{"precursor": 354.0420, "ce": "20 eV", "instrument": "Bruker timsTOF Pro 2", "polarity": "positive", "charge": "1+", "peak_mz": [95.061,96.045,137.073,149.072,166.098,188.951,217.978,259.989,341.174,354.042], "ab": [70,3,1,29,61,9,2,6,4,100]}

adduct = [M+H]+
formula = C15H13Cl2N3O3
smiles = C(CNC(=O)c1c(O)cc(Cl)cc1Cl)C(=O)Nc1ccncc1
name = 3-[(2,4-dichloro-6-hydroxyphenyl)formamido]-N-(pyridin-4-yl)propanamide
